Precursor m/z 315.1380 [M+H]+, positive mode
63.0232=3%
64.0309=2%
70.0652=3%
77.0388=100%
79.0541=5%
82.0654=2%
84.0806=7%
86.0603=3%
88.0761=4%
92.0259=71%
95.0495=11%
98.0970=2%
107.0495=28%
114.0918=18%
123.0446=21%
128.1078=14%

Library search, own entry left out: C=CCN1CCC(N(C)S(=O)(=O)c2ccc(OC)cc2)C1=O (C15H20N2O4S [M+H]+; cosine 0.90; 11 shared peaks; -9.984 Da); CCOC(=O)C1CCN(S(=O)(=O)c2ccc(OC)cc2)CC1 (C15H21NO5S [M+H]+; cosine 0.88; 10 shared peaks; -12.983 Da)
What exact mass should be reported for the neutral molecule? 314.1300
Suggest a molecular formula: C14H22N2O4S
Elemental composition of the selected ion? C14H23N2O4S+
Substructure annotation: methoxy; tertiary amine; sulfonamide; benzene ring; morpholine
Any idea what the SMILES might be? COc1ccc(S(=O)(=O)NCC(C)N2CCOCC2)cc1
Q: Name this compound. 4-methoxy-N-[2-(morpholin-4-yl)propyl]benzene-1-sulfonamide
Instrument: Bruker timsTOF Pro 2
CE: 60 eV
CCS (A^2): 169.7
